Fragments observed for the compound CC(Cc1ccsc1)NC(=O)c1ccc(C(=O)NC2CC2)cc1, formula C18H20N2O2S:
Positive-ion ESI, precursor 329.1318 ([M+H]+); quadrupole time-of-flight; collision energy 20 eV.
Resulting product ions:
{97.0115;7.4 [C5H5S+] | 125.0428;36.6 [C7H9S+] | 148.0400;9.2 [C8H6NO2+] | 160.0758;2.1 [C10H10NO+] | 188.0713;100.0 [C11H10NO2+] | 205.0979;25.5 [C11H13N2O2+] | 231.1133;5.5 [C13H15N2O2+] | 272.0747;24.0 [C15H14NO2S+] | 312.1063;2.3 [C18H18NO2S+] | 329.1325;11.4 [C18H21N2O2S+]}
